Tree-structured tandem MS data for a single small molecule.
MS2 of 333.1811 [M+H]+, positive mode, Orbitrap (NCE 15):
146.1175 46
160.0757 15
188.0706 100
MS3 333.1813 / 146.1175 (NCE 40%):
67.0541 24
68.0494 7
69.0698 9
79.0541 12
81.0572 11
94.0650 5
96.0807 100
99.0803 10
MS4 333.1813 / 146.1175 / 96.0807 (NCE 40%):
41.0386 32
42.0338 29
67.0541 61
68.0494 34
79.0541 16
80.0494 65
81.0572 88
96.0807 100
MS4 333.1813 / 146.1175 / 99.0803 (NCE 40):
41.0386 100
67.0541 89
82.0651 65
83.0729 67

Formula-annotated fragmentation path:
C18H25N2O4+, minus C11H9NO2 gives C7H16NO2+, minus CH6O2 gives C6H10N+
C18H25N2O4+, minus C11H9NO2 gives C7H16NO2+, minus CH5NO gives C6H11O+
Molecular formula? C18H24N2O4
In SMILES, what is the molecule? C(=O)(CN1C(=O)CCc2ccccc21)N1CCC(O)(COC)CC1
